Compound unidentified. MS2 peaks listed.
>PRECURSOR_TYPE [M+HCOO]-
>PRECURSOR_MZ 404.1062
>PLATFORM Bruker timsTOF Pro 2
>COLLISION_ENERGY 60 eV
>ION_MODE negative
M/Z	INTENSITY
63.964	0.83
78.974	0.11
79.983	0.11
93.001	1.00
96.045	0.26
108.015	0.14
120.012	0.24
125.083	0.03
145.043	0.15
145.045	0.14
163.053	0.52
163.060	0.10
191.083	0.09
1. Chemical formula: C15H22ClN3O3S
2. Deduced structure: CCS(=O)(=O)N1CCC(NC(=O)NCc2ccccc2Cl)CC1
